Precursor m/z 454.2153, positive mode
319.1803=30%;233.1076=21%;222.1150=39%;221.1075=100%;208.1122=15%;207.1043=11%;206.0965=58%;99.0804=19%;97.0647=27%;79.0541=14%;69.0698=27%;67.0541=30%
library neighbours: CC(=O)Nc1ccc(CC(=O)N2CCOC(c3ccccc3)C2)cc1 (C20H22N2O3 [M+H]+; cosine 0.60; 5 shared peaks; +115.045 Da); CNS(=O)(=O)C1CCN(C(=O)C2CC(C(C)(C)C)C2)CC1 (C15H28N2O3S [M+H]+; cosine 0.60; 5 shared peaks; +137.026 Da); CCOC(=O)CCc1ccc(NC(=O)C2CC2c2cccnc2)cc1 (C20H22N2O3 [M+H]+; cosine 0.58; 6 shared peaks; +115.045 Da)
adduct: [M+H]+
candidate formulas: C23H33F2N3S2 (-0.8 ppm), C25H31N3O3S (-1.3 ppm), C23H25F2N7O (-1.9 ppm), C20H34F2NO6P (-2.6 ppm), C16H31F4N3O7 (-3.9 ppm); 77 CHNOPSFCl formulas within 5 ppm
formula: C25H31N3O3S
fragments: 319.1803 C21H23N2O+, 221.1075 C15H13N2+, 206.0965 C15H12N+, 97.0647 C6H9O+, 67.0541 C5H7+
rdbe: 12
groups: sulfone, tertiary amine, aniline nitrogen, benzene ring, indole
smiles: O=S1(=O)CCN(Cc2cc(NCC3CCOCC3)c3[nH]c(-c4ccccc4)cc3c2)CC1
instrument: Orbitrap ID-X
collision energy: NCE 60
